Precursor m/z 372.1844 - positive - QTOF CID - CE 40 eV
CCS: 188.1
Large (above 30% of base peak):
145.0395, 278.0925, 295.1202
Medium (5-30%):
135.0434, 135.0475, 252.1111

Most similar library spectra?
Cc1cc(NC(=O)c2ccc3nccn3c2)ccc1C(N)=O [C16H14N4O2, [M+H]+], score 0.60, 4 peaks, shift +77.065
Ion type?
[M+K]+
Which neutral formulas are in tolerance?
C19H28FN3O (-1.2 ppm), C22H27N3 (+2.2 ppm), C12H25F2N9 (+3.4 ppm), C16H32ClN3O2 (+8.8 ppm); 14 CHNOPSFCl formulas within 10 ppm
Formula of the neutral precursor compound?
C19H28FN3O
Q: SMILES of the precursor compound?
CC(N)C1CCCN(C(=O)C2CCCN2Cc2ccc(F)cc2)C1
